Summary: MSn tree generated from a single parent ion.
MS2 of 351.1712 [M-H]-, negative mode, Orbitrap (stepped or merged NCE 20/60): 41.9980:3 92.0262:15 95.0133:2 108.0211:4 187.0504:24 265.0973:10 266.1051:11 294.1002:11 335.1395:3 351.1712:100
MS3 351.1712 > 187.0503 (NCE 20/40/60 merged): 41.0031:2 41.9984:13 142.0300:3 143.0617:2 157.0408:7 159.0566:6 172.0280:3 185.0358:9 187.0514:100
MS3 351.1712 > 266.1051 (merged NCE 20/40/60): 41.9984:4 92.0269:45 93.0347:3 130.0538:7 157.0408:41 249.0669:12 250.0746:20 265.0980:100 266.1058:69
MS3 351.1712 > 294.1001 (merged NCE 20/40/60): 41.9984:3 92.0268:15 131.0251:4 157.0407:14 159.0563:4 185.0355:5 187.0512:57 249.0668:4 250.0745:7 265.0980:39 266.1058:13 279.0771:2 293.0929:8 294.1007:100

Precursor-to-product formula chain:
C21H23N2O3- -(C11H16O)-> C10H7N2O2-
C21H23N2O3- -(C5H9O)-> C16H14N2O2-
C21H23N2O3- -(C4H9)-> C17H14N2O3-
{"formula": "C21H24N2O3", "smiles": "COc1cccc(C(=O)Nc2ccc3c(c2)CCC(=O)N3CC(C)C)c1"}
